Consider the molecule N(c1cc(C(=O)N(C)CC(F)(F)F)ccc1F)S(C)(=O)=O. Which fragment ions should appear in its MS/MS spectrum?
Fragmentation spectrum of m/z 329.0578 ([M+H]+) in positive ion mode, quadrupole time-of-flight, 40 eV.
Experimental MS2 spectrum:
strong (>30%): 137.027 250.073 [C10H10F4N2O+] 138.035 [C7H5FNO+] 140.032 [C4H5F3NO+] 216.013 [C8H7FNO3S+]
medium (5-30%): 230.064 90.036 110.041 109.033 229.058 [C10H8F3N2O+] 126.036
weak (<5%): 249.071 329.055 [C11H13F4N2O3S+] 111.023 125.065 223.066 223.062 153.024
Collision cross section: 164.4
